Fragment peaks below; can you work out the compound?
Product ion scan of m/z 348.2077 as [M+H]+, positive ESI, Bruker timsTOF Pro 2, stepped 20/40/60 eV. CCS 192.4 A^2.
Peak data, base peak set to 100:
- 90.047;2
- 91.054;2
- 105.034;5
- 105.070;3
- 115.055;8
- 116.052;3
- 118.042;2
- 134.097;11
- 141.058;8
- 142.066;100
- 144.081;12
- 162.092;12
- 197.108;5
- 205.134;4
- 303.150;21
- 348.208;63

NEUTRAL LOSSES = C2H7N (dimethylamine or ethylamine) to 303.150
FORMULA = C22H25N3O
GROUPS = amide, tertiary amine, benzene ring, pyridine
NAME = 4-({ethyl[(quinolin-6-yl)methyl]amino}methyl)-N,N-dimethylbenzamide
SMILES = CCN(Cc1ccc(C(=O)N(C)C)cc1)Cc1ccc2ncccc2c1
